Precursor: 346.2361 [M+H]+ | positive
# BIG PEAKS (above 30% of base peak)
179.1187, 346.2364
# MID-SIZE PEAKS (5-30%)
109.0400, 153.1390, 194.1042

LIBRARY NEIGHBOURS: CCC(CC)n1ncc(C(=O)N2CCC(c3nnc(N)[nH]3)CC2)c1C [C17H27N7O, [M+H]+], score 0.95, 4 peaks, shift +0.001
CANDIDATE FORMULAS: C17H27N7O (+3.2 ppm), C17H35N3S2 (+4.6 ppm), C14H31N7OS (-6.5 ppm), C19H36ClNS (+9.1 ppm); 16 CHNOPSFCl formulas within 10 ppm
FORMULA: C17H27N7O
FRAGMENTS: 194.1042 C8H12N5O+, 179.1187 C10H15N2O+, 109.0400 C5H5N2O+
SMILES: CCC(CC)n1ncc(C(=O)N2CCCC(c3n[nH]c(N)n3)C2)c1C
INSTRUMENT: Bruker timsTOF Pro 2
COLLISION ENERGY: 20 eV
CCS: 187.7
